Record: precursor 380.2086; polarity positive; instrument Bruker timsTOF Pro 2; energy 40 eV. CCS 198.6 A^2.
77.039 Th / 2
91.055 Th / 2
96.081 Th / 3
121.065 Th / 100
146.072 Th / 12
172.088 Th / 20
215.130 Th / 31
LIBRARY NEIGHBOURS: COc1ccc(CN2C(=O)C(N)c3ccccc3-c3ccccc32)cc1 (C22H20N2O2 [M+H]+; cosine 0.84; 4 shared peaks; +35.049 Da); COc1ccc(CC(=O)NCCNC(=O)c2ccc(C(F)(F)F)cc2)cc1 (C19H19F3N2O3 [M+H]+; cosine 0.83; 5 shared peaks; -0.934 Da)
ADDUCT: [M+H]+
FORMULA: C21H25N5O2
FRAGMENTS: 215.130 C12H15N4+, 172.088 C10H10N3+, 121.065 C8H9O+
RDBE: 12
SMILES: COc1ccc(CNC(=O)CN2CCCC(c3nnc4ccccn34)C2)cc1
